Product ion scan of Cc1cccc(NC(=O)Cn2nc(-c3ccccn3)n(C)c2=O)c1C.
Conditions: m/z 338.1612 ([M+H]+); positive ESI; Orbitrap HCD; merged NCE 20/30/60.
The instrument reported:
96.044 <6.0>, 105.044 <42.6>, 132.055 <40.7>, 134.096 <2.3> C9H12N+, 161.058 <2.3>, 189.077 <100.0> C9H9N4O+, 217.072 <11.3> C10H9N4O2+, 338.161 <15.0> C18H20N5O2+
